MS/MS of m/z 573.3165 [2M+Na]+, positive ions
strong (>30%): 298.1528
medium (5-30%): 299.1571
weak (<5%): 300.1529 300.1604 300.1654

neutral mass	275.1634
formula	C15H21N3O2
instrument	Bruker timsTOF Pro 2
collision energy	20 eV
ccs	227.6
